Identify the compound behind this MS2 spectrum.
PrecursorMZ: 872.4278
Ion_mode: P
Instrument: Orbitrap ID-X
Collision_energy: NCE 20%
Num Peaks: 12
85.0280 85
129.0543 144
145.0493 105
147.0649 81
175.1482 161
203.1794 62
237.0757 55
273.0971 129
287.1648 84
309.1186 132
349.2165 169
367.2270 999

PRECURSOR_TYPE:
[M+NH4]+
Molecular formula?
C42H62O18
Give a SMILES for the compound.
CC1OC(OC2C(OC3C(O)C(CO)OC(OC4C=C5CCC6C(CCC7(C)C(c8ccc(=O)oc8)CCC67O)C5(C)CC4)C3O)OC(CO)C(O)C2O)C(O)C(O)C1O
